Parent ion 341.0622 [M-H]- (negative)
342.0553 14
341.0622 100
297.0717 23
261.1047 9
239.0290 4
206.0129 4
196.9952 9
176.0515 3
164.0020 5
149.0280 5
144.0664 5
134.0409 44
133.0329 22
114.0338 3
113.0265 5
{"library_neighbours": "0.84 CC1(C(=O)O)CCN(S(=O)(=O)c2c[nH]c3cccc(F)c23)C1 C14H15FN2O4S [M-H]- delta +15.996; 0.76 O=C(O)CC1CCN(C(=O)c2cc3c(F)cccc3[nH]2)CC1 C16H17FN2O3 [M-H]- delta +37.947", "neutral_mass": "342.0686", "formula": "C14H15FN2O5S", "fragments": "297.0717 C13H14FN2O3S-; 196.9952 C8H4FNO2S-; 134.0409 C8H5FN-", "name": "2-{4-[(4-fluoro-1H-indol-3-yl)sulfonyl]morpholin-3-yl}acetic acid", "smiles": "O=C(O)CC1COCCN1S(=O)(=O)c1c[nH]c2cccc(F)c12", "instrument": "Bruker timsTOF Pro 2", "collision_energy": "stepped 20/40/60 eV", "ccs": "164.9"}
